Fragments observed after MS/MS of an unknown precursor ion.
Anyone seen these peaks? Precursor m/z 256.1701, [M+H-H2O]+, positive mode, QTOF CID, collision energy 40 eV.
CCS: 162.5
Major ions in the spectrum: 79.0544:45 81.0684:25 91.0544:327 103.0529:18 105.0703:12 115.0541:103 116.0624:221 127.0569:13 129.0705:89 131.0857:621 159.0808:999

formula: C17H23NO2
smiles: C1CC1C(CO)CNC(=O)c1ccc(C)c2c1CCC2
